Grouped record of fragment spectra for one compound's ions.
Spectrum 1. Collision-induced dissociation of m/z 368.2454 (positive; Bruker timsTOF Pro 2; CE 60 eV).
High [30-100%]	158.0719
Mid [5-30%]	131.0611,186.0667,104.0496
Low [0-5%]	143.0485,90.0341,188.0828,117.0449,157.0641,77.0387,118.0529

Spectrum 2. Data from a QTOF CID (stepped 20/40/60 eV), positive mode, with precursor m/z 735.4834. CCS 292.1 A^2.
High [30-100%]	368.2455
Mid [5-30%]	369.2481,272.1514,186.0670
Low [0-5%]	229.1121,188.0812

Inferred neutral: 367.2381 from 368.2454 as [M+H]+, 367.2381 from 735.4834 as [2M+H]+
1. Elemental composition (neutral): C21H29N5O
2. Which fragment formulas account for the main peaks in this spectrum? from the [M+H]+ precursor, 188.0828 C10H10N3O+; 186.0667 C10H8N3O+; 158.0719 C9H8N3+; 131.0611 C8H7N2+; 90.0341 C6H4N+
3. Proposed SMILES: CC1CCC(N2CCN(C(=O)c3cncc(-c4cnn(C)c4)c3)CC2)CC1
